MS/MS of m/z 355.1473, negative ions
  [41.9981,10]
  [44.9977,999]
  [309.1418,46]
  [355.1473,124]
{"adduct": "[M+HCOO]-", "candidate_formulas": "C16H20F2N2O2 (-0.6 ppm), C10H22N4O7 (+0.8 ppm), C21H23Cl (+0.9 ppm), C19H19FN2O (+3.1 ppm), C12H27N2O3PS (+3.5 ppm); 16 CHNOPSFCl formulas within 5 ppm", "formula": "C16H20F2N2O2", "smiles": "O=C(NCc1ccc2c(c1)COC2)NC1CCC(F)(F)CC1", "instrument": "Orbitrap ID-X", "collision_energy": "stepped or merged NCE 15/20/60"}
